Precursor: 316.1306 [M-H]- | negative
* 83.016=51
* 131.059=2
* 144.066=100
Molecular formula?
C16H19N3O4
Precursor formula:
C16H18N3O4-
Which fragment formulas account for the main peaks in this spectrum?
144.066 C6H10NO3-
Which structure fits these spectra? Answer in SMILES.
Cn1nc(CC(=O)N2CCOCC2CC(=O)O)c2ccccc21
MS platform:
Bruker timsTOF Pro 2
Collision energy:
60 eV
CCS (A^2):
173.7
